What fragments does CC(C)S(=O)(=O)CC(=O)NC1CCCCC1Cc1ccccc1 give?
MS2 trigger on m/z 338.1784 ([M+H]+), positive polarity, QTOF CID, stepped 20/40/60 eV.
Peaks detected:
INTENSE (over 30%) | 91.0546	166.0540
MODERATE (5 to 30%) | 105.0703	173.1332	124.0069	95.0860	105.9962	338.1788	81.0702
FAINT (up to 5%) | 117.0704	168.0504
